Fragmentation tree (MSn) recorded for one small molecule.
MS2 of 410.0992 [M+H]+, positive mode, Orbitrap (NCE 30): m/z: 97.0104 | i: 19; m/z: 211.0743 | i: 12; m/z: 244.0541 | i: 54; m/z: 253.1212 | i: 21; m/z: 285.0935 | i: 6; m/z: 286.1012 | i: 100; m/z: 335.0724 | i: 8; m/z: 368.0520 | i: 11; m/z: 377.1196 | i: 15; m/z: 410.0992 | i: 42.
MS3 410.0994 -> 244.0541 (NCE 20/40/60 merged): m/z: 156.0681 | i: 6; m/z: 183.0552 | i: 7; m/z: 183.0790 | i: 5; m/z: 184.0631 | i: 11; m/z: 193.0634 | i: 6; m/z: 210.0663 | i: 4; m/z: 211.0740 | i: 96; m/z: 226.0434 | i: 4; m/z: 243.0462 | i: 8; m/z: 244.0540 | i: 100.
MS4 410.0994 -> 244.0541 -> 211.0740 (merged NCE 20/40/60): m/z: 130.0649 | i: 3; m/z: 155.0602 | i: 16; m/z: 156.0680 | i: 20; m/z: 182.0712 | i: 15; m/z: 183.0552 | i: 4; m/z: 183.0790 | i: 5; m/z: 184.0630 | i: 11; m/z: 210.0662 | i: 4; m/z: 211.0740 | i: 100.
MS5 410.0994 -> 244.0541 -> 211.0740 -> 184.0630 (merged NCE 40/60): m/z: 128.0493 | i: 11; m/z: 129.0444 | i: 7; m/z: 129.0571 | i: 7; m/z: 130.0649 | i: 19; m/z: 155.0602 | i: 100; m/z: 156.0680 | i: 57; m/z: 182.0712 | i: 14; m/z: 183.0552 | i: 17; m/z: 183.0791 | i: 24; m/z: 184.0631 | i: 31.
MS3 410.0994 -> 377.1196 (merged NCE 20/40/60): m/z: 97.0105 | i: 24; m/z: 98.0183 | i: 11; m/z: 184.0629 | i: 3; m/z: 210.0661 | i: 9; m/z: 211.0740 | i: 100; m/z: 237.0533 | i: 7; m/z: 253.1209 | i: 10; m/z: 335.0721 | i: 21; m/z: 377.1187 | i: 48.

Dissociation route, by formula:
C21H20N3O2S2+ -(C9H10OS)-> C12H10N3OS+ -(HS)-> C12H9N3O+ -(CHN)-> C11H8N2O+
C21H20N3O2S2+ -(HS)-> C21H19N3O2S+
Q: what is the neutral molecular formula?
C21H19N3O2S2
Best-matching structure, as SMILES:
CC(C)N1C(=O)c2cccnc2Sc2cc(NC(=O)Cc3ccsc3)ccc21
